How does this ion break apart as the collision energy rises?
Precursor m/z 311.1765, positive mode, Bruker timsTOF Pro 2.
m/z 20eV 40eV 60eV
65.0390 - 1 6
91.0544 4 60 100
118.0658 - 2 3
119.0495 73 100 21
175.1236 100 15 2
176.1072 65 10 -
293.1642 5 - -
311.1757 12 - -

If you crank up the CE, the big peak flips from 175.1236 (C11H15N2+) to 91.0544 (C7H7+).
Q: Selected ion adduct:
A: [M+H]+
Q: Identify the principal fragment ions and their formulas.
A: 176.1072 C11H14NO+; 175.1236 C11H15N2+; 119.0495 C8H7O+; 91.0544 C7H7+
Q: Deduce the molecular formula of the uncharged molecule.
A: C19H22N2O2
Q: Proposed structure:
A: c1ccc(C)cc1C(=O)NCC(C)NC(=O)c1cccc(C)c1
Q: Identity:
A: 3-methyl-N-{1-methyl-2-[(3-methylbenzoyl)amino]ethyl}benzamide
